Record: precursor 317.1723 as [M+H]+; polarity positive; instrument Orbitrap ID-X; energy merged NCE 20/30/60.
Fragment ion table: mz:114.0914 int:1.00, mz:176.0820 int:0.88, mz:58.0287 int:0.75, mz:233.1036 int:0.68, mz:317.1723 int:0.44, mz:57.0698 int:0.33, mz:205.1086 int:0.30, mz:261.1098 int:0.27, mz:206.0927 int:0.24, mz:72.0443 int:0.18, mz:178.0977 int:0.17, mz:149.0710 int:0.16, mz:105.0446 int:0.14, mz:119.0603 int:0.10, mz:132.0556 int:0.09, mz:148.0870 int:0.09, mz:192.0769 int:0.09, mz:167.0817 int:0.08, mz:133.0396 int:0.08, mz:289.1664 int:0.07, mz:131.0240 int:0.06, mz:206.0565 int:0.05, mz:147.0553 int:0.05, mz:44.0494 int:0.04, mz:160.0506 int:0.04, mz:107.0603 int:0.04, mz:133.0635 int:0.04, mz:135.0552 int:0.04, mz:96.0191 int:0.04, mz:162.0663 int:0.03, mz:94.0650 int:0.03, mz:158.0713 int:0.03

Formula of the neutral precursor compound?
C15H20N6O2
Structure, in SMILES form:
c1cc(C(=O)N(C)C)cc(NC(=O)c2cn(C(C)(C)C)nn2)n1
